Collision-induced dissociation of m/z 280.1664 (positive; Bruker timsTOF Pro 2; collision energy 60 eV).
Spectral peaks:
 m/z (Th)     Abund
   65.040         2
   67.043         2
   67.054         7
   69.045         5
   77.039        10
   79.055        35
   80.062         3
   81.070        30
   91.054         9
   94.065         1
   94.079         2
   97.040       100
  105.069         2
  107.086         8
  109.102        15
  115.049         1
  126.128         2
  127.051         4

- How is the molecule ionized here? [M+H]+
- Deduce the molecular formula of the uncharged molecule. C14H21N3O3
- Best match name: 2-[(3-methyl-1,2,4-oxadiazol-5-yl)methoxy]-N-{spiro[2.5]octan-1-yl}acetamide
- Which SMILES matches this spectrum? Cc1noc(COCC(=O)NC2CC23CCCCC3)n1
